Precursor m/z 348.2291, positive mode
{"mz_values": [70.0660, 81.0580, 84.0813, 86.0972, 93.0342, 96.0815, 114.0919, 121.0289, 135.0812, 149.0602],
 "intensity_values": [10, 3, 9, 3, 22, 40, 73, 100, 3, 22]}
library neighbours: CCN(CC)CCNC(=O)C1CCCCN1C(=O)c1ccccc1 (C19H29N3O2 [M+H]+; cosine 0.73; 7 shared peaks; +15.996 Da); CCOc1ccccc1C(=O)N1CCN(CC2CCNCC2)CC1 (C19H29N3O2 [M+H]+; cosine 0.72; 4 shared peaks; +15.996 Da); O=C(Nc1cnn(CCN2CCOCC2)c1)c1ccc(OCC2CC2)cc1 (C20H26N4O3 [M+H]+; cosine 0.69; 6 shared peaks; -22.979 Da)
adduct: [M+H]+
candidate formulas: C16H30FN3O4 (-0.6 ppm), C17H34NO4P (-2.1 ppm), C19H29N3O3 (+2.7 ppm), C17H26FN7 (-4.5 ppm); 20 CHNOPSFCl formulas within 10 ppm
formula: C19H29N3O3
fragments: 149.0602 C9H9O2+; 121.0289 C7H5O2+; 114.0919 C6H12NO+; 96.0815 C6H10N+; 93.0342 C6H5O+; 84.0813 C5H10N+; 70.0660 C4H8N+
smiles: CCOc1ccc(C(=O)NC2CCN(CCN3CCOCC3)C2)cc1
instrument: Bruker timsTOF Pro 2
collision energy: 60 eV
ccs: 189.2
